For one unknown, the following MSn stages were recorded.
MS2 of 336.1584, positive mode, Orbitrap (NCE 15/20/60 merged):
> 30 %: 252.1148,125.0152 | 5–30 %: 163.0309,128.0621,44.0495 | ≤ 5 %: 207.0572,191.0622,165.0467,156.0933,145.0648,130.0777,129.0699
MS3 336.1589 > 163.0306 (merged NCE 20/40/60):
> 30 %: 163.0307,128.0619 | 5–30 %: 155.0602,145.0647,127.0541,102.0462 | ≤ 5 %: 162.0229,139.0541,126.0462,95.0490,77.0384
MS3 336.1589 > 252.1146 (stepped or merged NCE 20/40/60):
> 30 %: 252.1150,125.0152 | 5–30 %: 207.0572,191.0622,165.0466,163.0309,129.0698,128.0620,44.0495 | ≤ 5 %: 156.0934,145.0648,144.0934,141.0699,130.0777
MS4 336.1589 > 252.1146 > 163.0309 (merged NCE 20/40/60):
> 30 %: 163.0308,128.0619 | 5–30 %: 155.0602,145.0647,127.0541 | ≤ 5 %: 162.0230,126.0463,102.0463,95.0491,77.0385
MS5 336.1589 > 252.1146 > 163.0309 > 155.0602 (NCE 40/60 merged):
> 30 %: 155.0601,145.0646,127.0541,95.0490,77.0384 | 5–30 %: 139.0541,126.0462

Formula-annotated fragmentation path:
C16H23ClN5O+ -(C6H15N5O)-> C10H8Cl+
C16H23ClN5O+ -(C2H4N4)-> C14H19ClNO+ -(C4H11NO)-> C10H8Cl+
1. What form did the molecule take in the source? [M+H]+
2. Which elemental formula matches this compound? C16H22ClN5O
3. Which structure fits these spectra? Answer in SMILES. c1(Cl)ccc(C2(CNC(C)c3nnnn3C)CCOCC2)cc1
